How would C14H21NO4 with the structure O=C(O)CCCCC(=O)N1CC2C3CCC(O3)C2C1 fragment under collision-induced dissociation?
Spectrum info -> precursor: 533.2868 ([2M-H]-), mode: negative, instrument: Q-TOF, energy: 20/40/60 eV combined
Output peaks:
High (30-100%)	266.1397
Mid (5-30%)	83.0498
Low (0-5%)	248.1288
